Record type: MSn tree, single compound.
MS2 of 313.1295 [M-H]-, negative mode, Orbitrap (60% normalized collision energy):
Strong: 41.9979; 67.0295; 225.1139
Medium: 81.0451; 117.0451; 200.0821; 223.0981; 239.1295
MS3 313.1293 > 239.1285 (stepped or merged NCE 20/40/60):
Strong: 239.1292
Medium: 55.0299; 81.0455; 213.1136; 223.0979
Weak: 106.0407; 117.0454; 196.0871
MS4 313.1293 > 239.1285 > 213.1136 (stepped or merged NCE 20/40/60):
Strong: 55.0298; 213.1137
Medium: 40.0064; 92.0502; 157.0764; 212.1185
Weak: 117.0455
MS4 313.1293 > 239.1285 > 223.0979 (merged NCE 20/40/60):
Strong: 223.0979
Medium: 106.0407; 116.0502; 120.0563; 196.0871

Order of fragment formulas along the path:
C16H17N4O3- -(C2H2O3)-> C14H15N4- -(C2H2)-> C12H13N4-
C16H17N4O3- -(C2H2O3)-> C14H15N4- -(CH4)-> C13H11N4-
Which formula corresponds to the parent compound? C16H18N4O3
Canonical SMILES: Cc1cc(Nc2ccccc2C(=O)O)nc(N2CCOCC2)n1
